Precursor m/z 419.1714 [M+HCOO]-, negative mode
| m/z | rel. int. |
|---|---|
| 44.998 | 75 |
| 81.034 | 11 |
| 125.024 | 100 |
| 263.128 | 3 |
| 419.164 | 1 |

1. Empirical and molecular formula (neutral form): C21H26O6
2. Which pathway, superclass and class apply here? Terpenoids; Sesquiterpenoids; Drimane sesquiterpenoids
3. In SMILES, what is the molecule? CC1(C)CCCC2(C)C1C(OC(=O)C=CC=CC=O)C=C1COC(=O)C12O
4. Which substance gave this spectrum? Ustusolate e
5. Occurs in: Aspergillus ustus
6. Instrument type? Orbitrap ID-X
7. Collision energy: NCE 20
